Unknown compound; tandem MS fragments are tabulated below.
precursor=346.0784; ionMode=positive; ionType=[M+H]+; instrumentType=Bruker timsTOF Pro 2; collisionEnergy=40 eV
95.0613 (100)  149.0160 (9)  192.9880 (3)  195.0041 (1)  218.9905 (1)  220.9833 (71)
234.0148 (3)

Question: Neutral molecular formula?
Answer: C17H16ClN3OS
Question: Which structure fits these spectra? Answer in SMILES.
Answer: CN(Cc1cnn(C)c1)C(=O)c1ccc(-c2ccc(Cl)cc2)s1
